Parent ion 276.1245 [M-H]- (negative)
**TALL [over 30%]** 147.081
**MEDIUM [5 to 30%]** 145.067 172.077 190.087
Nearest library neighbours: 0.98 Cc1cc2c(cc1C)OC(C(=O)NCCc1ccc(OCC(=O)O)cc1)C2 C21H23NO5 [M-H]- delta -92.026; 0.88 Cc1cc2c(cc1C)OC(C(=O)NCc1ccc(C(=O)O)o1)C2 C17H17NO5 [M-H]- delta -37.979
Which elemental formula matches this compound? C15H19NO4
Assign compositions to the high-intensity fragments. 190.087 C11H12NO2-; 172.077 C11H10NO-; 147.081 C10H11O-; 145.067 C10H9O-
Compound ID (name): 3-[(5,6-dimethyl-2,3-dihydro-1-benzofuran-2-yl)formamido]-2-methylpropanoic acid
Proposed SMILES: Cc1cc2c(cc1C)OC(C(=O)NCC(C)C(=O)O)C2
Which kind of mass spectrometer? Bruker timsTOF Pro 2
CE: 40 eV
CCS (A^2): 177.2
